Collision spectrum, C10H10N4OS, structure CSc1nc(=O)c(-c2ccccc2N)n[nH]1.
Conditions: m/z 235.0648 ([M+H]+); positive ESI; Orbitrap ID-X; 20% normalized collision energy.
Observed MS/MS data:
235.065 999 C10H11N4OS+
218.038 49 C10H8N3OS+
217.054 83 C10H9N4S+
207.070 45 C9H11N4S+
187.062 46 C9H7N4O+
162.066 124
159.067 24 C8H7N4+
147.055 45
145.040 240
134.071 53
119.060 156
117.012 36
91.032 46
89.017 30
74.006 54
